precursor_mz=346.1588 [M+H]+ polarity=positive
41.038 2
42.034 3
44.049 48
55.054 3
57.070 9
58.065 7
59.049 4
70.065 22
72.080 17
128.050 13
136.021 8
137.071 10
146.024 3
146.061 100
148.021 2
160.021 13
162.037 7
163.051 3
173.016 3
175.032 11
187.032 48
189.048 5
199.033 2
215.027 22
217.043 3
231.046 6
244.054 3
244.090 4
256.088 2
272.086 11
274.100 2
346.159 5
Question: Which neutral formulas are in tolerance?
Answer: C18H23N3O2S (+1.2 ppm), C12H29Cl2N5S (-1.6 ppm), C13H24ClN7S (+3.7 ppm), C23H20FNO (-4.0 ppm), C17H28ClNO2S (-4.1 ppm); 28 CHNOPSFCl formulas within 5 ppm
Question: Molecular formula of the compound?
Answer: C18H23N3O2S
Question: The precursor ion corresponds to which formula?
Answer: C18H24N3O2S+
Question: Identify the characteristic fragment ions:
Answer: 57.070 = butyl cation
Question: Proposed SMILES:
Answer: CCCCOCCCN1CC(=O)C(c2nc3ccccc3s2)=C1N
Question: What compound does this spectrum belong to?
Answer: (Chimeric precursor selection)
Question: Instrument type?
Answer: Orbitrap ID-X
Question: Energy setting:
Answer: 60% (normalized)
